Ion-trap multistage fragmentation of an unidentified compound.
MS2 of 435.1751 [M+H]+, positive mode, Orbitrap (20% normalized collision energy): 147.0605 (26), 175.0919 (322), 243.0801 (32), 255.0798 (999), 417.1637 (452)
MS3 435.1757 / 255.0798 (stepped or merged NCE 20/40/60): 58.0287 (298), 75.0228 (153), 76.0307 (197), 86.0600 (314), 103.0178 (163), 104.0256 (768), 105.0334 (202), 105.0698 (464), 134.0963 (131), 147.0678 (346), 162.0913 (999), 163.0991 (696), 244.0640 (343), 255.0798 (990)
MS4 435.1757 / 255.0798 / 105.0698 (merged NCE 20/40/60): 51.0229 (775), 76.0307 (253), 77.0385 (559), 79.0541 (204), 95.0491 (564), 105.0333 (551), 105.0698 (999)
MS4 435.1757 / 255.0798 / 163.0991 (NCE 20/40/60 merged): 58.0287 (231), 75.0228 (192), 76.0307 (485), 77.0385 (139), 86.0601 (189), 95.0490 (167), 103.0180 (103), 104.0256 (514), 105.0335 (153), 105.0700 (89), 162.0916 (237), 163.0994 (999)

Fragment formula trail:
C22H28FN2O4S+, minus C11H13FO gives C11H15N2O3S+, minus C3H6N2O3S gives C8H9+
C22H28FN2O4S+, minus C11H13FO gives C11H15N2O3S+, minus CH2NO2S gives C10H13NO+
FORMULA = C22H27FN2O4S
SMILES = CCN(C)C(=O)c1cccc(S(=O)(=O)N2CCC(O)(Cc3ccccc3F)CC2)c1
NAME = N-ethyl-3-({4-[(2-fluorophenyl)methyl]-4-hydroxypiperidin-1-yl}sulfonyl)-N-methylbenzamide
